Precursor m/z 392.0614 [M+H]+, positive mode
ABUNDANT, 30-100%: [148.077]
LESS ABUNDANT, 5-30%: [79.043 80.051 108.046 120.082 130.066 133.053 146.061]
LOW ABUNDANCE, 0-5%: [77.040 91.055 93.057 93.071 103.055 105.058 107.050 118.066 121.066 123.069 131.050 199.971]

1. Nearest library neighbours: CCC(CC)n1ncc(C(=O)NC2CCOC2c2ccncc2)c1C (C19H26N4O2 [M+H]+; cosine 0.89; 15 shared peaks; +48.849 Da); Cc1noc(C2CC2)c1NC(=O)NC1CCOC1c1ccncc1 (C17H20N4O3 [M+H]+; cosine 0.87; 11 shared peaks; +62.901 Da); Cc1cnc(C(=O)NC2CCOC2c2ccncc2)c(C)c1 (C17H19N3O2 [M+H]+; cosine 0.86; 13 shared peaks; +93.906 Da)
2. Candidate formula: C17H18BrN3O3
3. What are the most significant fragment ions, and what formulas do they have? 148.077 C9H10NO+, 146.061 C9H8NO+, 133.053 C8H7NO+, 130.066 C9H8N+, 120.082 C8H10N+, 108.046 C6H6NO+, 80.051 C5H6N+, 79.043 C5H5N+
4. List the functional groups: methoxy; urea; benzene ring; pyridine; aryl bromide
5. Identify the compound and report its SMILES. c1(C2OCCC2NC(=O)Nc2ccc(OC)cc2Br)ccncc1
6. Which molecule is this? rac-1-(2-bromo-4-methoxyphenyl)-3-[(2R,3S)-2-(pyridin-4-yl)oxolan-3-yl]urea
7. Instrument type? Bruker timsTOF Pro 2
8. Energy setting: 60 eV
9. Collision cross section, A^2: 186.6
